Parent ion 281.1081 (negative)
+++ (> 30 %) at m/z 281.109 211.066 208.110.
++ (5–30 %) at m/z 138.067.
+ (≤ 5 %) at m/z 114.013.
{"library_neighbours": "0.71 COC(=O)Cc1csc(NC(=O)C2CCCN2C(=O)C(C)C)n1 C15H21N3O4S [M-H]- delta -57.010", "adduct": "[M-H]-", "formula": "C12H18N4O2S", "fragments": "211.066 C8H11N4OS-", "groups": "amide, pyrrolidine", "smiles": "CCCC(=O)N1CCCC1C(=O)Nc1nc(C)ns1", "instrument": "Bruker timsTOF Pro 2", "collision_energy": "20 eV", "ccs": "167.3"}
